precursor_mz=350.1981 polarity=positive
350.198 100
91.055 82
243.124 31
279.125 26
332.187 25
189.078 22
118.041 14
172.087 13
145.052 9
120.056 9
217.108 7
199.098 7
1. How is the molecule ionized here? [M+H]+
2. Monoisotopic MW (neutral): 349.1903
3. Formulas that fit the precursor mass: C20H23N5O (+1.6 ppm), C18H28N3O2P (-3.1 ppm), C12H27F4N5S (-4.3 ppm), C15H29FN3O3P (-6.4 ppm), C9H25F2N7O5 (+6.6 ppm); 30 CHNOPSFCl formulas within 10 ppm
4. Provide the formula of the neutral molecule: C20H23N5O
5. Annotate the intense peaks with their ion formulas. 332.187 C20H22N5+; 279.125 C16H15N4O+; 243.124 C13H15N4O+; 189.078 C9H9N4O+; 145.052 C7H5N4+; 120.056 C6H6N3+; 118.041 C6H4N3+; 91.055 C7H7+
6. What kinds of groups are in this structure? amide, tertiary amine, benzene ring, piperazine, imidazole
7. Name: 1-benzyl-4-{imidazo[1,2-a]pyrazine-8-carbonyl}-2,2-dimethylpiperazine
8. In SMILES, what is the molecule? CC1(C)CN(C(=O)c2nccn3ccnc23)CCN1Cc1ccccc1
9. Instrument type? Bruker timsTOF Pro 2
10. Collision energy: stepped 20/40/60 eV
11. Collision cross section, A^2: 177.8
